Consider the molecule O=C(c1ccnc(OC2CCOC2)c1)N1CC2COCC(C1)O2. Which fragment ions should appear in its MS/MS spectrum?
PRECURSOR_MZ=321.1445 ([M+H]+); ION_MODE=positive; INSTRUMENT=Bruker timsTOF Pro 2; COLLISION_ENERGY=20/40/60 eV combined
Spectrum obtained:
mz	Relative
251.1033	1.000
321.1452	0.511
122.0240	0.391
94.0291	0.127
128.0710	0.052
71.0493	0.044
96.0448	0.039
156.0660	0.024
Collision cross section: 175.8
